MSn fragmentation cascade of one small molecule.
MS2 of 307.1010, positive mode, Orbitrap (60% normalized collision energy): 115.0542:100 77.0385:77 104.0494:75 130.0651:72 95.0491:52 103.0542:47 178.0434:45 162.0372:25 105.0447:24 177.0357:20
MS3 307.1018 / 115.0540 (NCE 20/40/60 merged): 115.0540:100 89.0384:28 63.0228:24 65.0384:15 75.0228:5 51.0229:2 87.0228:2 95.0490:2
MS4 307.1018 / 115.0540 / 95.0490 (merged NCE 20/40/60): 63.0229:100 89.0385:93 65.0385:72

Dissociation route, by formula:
C17H15N4S+, minus C8H8N4S gives C9H7+
adduct: [M+H]+
formula: C17H14N4S
smiles: C1=C(c2ccccc2)Sc2nnc(-c3ccccc3)n2NC1
